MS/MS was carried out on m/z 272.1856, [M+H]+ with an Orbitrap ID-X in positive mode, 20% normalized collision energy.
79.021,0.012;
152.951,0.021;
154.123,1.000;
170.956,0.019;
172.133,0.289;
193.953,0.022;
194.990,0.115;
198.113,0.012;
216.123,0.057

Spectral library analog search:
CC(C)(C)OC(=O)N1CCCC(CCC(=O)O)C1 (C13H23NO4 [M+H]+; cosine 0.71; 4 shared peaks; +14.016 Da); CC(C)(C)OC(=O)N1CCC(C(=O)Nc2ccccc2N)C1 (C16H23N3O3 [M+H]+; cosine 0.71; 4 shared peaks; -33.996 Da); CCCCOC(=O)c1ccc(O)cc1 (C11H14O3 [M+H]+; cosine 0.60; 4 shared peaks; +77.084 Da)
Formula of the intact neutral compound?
C14H25NO4
Total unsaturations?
3
How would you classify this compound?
Organic acids and derivatives > Carboxylic acids and derivatives > Amino acids, peptides, and analogues
Which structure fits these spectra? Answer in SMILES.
CC(C)(C)OC(=O)NCC1(CC(=O)O)CCCCC1
